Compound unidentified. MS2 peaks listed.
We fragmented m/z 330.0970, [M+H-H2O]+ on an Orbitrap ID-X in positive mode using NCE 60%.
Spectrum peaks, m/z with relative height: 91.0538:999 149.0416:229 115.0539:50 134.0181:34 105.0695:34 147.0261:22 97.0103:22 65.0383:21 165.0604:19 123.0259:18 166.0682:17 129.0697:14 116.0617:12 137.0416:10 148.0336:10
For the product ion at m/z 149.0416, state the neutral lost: C9H11NOS
Identify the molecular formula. C18H21NO2S2
Functional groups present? amide; alcohol; thioether; benzene ring; thiophene
Candidate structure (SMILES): O=C(CSCc1ccccc1)NCC1(O)CCCc2sccc21
